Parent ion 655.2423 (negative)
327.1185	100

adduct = [2M-H]-
formula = C13H15F3N6O
instrument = Bruker timsTOF Pro 2
collision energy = 20 eV
ccs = 252.4
